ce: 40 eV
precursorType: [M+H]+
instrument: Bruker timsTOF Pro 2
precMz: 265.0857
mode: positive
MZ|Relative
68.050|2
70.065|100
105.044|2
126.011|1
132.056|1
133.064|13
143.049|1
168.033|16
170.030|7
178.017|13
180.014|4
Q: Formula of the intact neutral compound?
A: C12H13ClN4O
Q: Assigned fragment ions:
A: 178.017 C8H5ClN3+, 168.033 C7H7ClN3+, 70.065 C4H8N+
Q: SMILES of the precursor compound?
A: O=C(Nc1n[nH]c2c(Cl)cccc12)C1CCCN1
